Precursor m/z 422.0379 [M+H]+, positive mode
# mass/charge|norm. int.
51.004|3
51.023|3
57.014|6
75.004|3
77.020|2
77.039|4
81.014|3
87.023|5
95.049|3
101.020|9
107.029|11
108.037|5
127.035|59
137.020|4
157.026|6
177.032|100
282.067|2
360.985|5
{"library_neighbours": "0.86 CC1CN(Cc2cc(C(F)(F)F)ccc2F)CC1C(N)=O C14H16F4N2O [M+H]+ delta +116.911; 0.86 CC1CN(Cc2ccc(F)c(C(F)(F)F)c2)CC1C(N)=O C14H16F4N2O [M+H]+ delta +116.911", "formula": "C17H16BrF4NO2", "diagnostic_ions": "77.039 = phenyl", "smiles": "OCCNCc1cc(Br)ccc1OCc1ccc(F)c(C(F)(F)F)c1", "name": "USP25/28 inhibitor AZ1", "instrument": "Orbitrap ID-X, MSn scans merged into one pseudo-MS2", "collision_energy": "NCE 20/30/40/60 merged"}
